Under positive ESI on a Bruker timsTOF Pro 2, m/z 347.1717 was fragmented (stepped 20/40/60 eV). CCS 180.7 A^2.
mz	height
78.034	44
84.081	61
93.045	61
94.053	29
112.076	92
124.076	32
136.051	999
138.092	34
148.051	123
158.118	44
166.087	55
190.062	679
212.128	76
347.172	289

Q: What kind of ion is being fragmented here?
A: [M+H]+
Q: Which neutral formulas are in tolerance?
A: C17H22N4O4 (+0.9 ppm), C13H26F3N2O3P (+3.2 ppm), C12H23ClN8O2 (+3.4 ppm), C11H27ClN4O6 (+7.3 ppm), C20H24ClFN2 (+9.3 ppm); 53 CHNOPSFCl formulas within 10 ppm
Q: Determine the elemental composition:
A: C17H22N4O4
Q: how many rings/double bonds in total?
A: 9
Q: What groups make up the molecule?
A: ester; amide; pyridine; piperidine
Q: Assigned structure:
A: CCOC(=O)C1CCCN(C(=O)CCn2nc3ccccn3c2=O)C1
